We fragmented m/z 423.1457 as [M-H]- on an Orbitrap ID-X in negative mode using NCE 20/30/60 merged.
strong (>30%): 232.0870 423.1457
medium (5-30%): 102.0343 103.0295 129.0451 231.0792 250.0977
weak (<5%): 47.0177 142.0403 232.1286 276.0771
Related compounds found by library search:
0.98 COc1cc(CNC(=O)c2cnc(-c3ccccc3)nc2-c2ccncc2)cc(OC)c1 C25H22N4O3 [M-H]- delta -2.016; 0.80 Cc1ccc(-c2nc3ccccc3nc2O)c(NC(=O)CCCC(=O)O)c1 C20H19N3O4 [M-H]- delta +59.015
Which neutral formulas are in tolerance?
C25H28O2S2 (-0.2 ppm), C25H20N4O3 (-1.3 ppm), C14H31ClFN2O7P (-2.8 ppm), C15H30ClFO10 (+4.3 ppm); 98 CHNOPSFCl formulas within 5 ppm
What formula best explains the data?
C25H20N4O3
Proposed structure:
CCOC(=O)c1cccc(NC(=O)c2cnc(-c3ccccc3)nc2-c2ccncc2)c1
Compound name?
ETHYL 3-[2-PHENYL-4-(PYRIDIN-4-YL)PYRIMIDINE-5-AMIDO]BENZOATE
